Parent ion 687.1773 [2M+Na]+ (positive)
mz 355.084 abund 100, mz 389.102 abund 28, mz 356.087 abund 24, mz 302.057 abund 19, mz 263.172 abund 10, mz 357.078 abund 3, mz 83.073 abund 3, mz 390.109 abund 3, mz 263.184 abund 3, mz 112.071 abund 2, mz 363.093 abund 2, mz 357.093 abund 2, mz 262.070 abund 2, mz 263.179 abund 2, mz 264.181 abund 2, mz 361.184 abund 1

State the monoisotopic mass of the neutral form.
332.0943
Assigned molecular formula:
C15H16N4O3S
Fragmentation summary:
355.084 C15H16N4NaO3S+
Structural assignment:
Cc1cc(NC(=O)c2ccc(S(C)(=O)=O)cc2)n(CCC#N)n1
Instrument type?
Bruker timsTOF Pro 2
Energy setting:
20/40/60 eV combined
Collision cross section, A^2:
249.6
